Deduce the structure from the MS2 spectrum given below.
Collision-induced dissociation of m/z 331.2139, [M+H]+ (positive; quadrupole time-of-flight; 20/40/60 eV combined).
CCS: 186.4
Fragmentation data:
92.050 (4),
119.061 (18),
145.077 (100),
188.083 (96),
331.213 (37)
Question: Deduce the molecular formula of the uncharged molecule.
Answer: C18H26N4O2
Question: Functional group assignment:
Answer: urea, pyridine, morpholine, imidazole
Question: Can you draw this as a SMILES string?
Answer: Cc1ccn2cc(CNC(=O)N3CC(C)(C)OC(C)(C)C3)nc2c1
